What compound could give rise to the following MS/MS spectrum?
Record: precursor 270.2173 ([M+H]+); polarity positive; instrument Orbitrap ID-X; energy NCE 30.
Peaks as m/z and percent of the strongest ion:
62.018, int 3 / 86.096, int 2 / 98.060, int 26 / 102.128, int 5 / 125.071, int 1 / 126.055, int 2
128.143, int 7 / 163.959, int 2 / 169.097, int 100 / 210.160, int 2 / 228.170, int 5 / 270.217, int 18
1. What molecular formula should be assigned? C14H27N3O2
2. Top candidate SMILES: CC(C)N(CCNC(=O)CN1CCCC1=O)C(C)C
3. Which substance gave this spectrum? pramiracetam
